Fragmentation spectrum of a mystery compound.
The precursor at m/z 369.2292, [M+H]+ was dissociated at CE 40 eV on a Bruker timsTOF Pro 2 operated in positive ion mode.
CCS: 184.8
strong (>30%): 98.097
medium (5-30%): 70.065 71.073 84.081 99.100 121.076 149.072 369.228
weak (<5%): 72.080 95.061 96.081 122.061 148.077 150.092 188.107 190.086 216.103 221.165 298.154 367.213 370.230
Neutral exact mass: 368.2212. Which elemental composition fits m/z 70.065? C4H8N+. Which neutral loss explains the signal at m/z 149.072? C13H20N2O. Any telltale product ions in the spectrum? 70.065 = pyrrolinium (proline/pyrrolidine immonium). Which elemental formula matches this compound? C21H28N4O2. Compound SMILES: c1(C2CC2C(=O)N(C)c2ccc(OCCN3CCCC3)cc2)cnn(C)c1.
